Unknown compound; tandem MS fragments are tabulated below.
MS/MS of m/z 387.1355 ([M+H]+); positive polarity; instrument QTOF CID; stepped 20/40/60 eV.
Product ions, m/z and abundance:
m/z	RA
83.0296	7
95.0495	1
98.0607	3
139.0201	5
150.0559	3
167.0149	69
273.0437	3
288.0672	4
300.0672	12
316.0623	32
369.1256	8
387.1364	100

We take [M+H]+, so the intact neutral weighs 387.1355 - 1.0073 = 386.1282 Da.
How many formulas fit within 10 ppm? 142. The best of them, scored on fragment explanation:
C12H21ClF2N6O4 +0.4 ppm, 98%
C13H19FN8O3S -0.7 ppm, 98%
C20H19FN2O5 +1.1 ppm, 98%
C15H22F4N2O3S -1.3 ppm, 100%
C10H17F3N8O5 +2.1 ppm, 100%
Coverage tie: C20H19FN2O5 and C10H17F3N8O5. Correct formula C20H19FN2O5, mass error +1.1 ppm, RDBE 12.
Reading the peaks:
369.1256 C20H18FN2O4+, loss of water (H2O)
316.0623 C16H11FNO5+, loss of pyrrolidine (C4H9N)
300.0672 C16H11FNO4+, loss of C4H9NO
288.0672 C15H11FNO4+, loss of C5H9NO
167.0149 C8H4FO3+, loss of C12H16N2O2
139.0201 C7H4FO2+, loss of C13H16N2O3
98.0607 C5H8NO+, loss of C15H12FNO4
Likely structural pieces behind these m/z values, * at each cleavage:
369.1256 *C(=O)c1ccc(C(=O)Nc2cc(C(=O)N3CCCC3)ccc2OC)c(F)c1
316.0623 *C(=O)c1ccc(OC)c(NC(=O)c2ccc(C(=O)O)cc2F)c1
300.0672 *C(=O)c1ccc(C(=O)Nc2cc(C(*)=O)ccc2OC)c(F)c1
288.0672 *c1ccc(OC)c(NC(=O)c2ccc(C(=O)O)cc2F)c1
Identified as 3-fluoro-4-{[2-methoxy-5-(pyrrolidine-1-carbonyl)phenyl]carbamoyl}benzoic acid (C20H19FN2O5); SMILES: COc1ccc(C(=O)N2CCCC2)cc1NC(=O)c1ccc(C(=O)O)cc1F
